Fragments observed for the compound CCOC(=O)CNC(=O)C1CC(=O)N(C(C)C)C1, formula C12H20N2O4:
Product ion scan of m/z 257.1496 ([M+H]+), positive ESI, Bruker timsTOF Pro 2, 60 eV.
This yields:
high, >30%:
84.0446 [C4H6NO+]
mid, 5-30%:
72.0812 [C4H10N+] 96.0432 [C5H6NO+] 112.0400 [C5H6NO2+]
low, <5%:
68.0507 [C4H6N+] 85.0418 94.0284 [C5H4NO+]
CCS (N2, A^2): 160.0
